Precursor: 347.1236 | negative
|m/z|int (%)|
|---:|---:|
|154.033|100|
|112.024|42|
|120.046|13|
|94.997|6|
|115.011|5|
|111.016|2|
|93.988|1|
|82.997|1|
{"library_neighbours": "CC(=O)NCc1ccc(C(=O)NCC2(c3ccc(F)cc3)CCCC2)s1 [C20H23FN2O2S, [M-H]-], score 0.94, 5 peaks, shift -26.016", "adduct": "[M-H]-", "candidate_formulas": "C18H21FN2O2S (+0.3 ppm), C15H25ClF4S (+2.1 ppm), C13H16N8O4 (+4.1 ppm), C9H22ClFN6O5 (-4.4 ppm), C20H19F3O2 (-8.2 ppm); 83 CHNOPSFCl formulas within 10 ppm", "formula": "C18H21FN2O2S", "groups": "amide; benzene ring; thiophene; aryl fluoride", "name": "5-(acetamidomethyl)-N-[2-(4-fluorophenyl)-2-methylpropyl]thiophene-2-carboxamide", "smiles": "CC(=O)NCc1ccc(C(=O)NCC(C)(C)c2ccc(F)cc2)s1", "instrument": "Bruker timsTOF Pro 2", "collision_energy": "40 eV", "ccs": "191.9"}
